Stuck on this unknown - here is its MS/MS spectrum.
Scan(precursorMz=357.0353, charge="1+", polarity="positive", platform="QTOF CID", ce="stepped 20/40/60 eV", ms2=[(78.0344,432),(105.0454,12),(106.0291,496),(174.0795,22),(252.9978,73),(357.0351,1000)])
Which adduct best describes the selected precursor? [M+H]+
Identify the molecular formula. C16H13BrN4O
Tentative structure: Cc1cc(NC(=O)c2cccnc2)n(-c2cccc(Br)c2)n1
